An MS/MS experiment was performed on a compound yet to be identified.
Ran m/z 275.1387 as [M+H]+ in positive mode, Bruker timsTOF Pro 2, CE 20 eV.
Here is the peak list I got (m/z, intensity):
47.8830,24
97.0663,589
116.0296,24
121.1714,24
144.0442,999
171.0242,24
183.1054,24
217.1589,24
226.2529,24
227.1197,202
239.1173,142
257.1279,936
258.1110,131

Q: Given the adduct [M+H]+, what is the neutral mass? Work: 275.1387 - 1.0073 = 274.1314 Da.
Got 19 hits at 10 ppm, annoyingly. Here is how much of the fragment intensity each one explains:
C15H18N2O3 -1.2 ppm, 72%
C7H20ClFN6O2 -2.2 ppm, 72%
C8H15FN8O2 +4.5 ppm, 66%
C12H19FN2O4 -5.3 ppm, 41%
C11H14N8O +8.6 ppm, 65%
Coverage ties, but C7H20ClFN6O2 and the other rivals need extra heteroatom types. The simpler C15H18N2O3 is right (-1.2 ppm; RDBE 8).
How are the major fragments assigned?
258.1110 C15H16NO3+, loss of ammonia (H3N)
257.1279 C15H17N2O2+, loss of water (H2O)
239.1173 C15H15N2O+, loss of two waters (H4O2)
227.1197 C14H15N2O+, loss of CH4O2
144.0442 C9H6NO+, loss of C6H13NO2
97.0663 C6H9O+, loss of C9H10N2O2
Observed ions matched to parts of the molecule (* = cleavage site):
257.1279 *C1(CNC(=O)c2cc3ccccc3[nH]2)CCOCC1
144.0442 *C(=O)c1cc2ccccc2[nH]1
97.0663 *CC1(*)CCOCC1
Our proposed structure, c1cccc2[nH]c(C(=O)NCC3(O)CCOCC3)cc12, matches the formula C15H18N2O3.
